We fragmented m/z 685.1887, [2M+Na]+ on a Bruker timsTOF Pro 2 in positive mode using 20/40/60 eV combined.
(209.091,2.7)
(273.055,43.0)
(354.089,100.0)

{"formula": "C16H17N3O3S", "precursor_ion": "C32H34N6NaO6S2+", "smiles": "Cc1ccc(N(Cc2ccco2)S(=O)(=O)c2cn(C)cn2)cc1"}
